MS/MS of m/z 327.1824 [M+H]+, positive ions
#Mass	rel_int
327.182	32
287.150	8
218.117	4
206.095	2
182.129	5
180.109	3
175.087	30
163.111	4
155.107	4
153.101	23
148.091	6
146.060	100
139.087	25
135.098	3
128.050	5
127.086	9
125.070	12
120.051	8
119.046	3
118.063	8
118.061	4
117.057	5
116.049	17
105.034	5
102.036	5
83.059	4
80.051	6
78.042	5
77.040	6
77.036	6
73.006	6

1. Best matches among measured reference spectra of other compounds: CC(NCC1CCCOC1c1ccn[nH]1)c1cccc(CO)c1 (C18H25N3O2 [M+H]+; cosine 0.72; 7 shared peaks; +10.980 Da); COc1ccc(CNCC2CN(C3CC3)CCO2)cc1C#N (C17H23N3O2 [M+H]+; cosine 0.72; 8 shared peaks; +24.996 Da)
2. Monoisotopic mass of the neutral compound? 326.1743
3. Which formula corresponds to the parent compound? C18H22N4O2
4. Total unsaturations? 10
5. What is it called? 4-{2-[(3S,4R)-3-(hydroxymethyl)-4-(1-methyl-1H-pyrazol-4-yl)pyrrolidin-1-yl]ethoxy}benzonitrile
6. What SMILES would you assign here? c1(C2CN(CCOc3ccc(C#N)cc3)CC2CO)cnn(C)c1
7. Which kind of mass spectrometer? Bruker timsTOF Pro 2
8. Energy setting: stepped 20/40/60 eV
9. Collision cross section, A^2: 189.7
